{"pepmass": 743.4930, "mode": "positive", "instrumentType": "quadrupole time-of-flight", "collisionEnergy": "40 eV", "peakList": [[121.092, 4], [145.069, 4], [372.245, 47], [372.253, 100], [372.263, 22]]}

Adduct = [2M+H]+
Neutral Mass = 371.2434
Formula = C19H29N7O
Fragments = 372.253 C19H30N7O+
Rdbe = 9
